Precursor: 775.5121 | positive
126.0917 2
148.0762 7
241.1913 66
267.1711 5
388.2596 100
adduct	[2M+H]+
formula	C22H33N3O3
smiles	CC(C)C(=O)NC1CCOC2(CCN(C(=O)c3cc4c([nH]3)CCCC4)CC2)C1
instrument	Bruker timsTOF Pro 2
collision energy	40 eV
ccs	275.8
